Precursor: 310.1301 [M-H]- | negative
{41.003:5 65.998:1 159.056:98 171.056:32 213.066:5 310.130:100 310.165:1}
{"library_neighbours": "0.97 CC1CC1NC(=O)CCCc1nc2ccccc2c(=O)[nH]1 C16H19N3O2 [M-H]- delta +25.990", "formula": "C16H17N5O2", "fragments": "213.066 C12H9N2O2-, 171.056 C10H7N2O-, 159.056 C9H7N2O-, 41.003 C2HO-", "smiles": "Cn1cc(NC(=O)CCCc2nc(=O)c3ccccc3[nH]2)cn1", "instrument": "Orbitrap ID-X", "collision_energy": "NCE 20/45/60 merged"}
